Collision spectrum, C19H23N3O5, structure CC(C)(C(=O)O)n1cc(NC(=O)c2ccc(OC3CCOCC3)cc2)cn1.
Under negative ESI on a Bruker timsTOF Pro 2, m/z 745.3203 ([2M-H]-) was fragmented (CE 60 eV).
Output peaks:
mass/charge	Int.	label
93.0329	0.06	C6H5O-
201.0659	0.12
227.0676	0.05
228.0783	0.24	C12H10N3O2-
244.1080	0.37	C13H14N3O2-
328.1673	1.00	C18H22N3O3-
CCS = 269.7
